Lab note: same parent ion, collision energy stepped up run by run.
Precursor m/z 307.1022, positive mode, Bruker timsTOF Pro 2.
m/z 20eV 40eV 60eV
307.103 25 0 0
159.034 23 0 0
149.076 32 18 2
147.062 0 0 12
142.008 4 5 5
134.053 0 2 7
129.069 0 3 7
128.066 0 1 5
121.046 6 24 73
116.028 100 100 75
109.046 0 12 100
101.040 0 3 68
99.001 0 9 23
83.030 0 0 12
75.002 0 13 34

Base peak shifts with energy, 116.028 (C3H6N3S+) first, then 109.046 (C7H6F+) at the top of the ramp.
In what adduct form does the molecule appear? [M+H]+. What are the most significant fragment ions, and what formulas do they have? 159.034 C4H7N4OS+, 149.076 C10H10F+, 121.046 C8H6F+, 116.028 C3H6N3S+, 109.046 C7H6F+, 99.001 C3H3N2S+. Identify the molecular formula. C14H15FN4OS. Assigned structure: Cc1nnc(NC(=O)NC2(c3ccc(F)cc3)CCC2)s1. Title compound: 3-[1-(4-fluorophenyl)cyclobutyl]-1-(5-methyl-1,3,4-thiadiazol-2-yl)urea.
